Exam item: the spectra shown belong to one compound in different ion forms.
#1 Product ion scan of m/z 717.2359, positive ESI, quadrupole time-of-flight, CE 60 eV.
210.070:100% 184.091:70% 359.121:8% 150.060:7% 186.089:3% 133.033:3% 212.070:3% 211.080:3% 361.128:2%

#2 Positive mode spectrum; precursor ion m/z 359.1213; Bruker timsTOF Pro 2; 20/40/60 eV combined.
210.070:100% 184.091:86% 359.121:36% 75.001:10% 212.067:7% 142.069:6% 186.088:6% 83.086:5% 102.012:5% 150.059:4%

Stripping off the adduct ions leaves 358.1143 from 717.2359 as [2M+H]+, 358.1140 from 359.1213 as [M+H]+.
What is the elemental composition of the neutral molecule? C14H22N4O3S2. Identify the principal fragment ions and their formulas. from the [M+H]+ precursor, 210.070 C9H12N3OS+, 184.091 C8H14N3S+, 150.059 C5H12NO2S+, 102.012 C2H4N3S+, 83.086 C6H11+. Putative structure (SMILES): C1CC(NC(=O)Nc2nnc(C3CCCCC3)s2)CCS1(=O)=O.
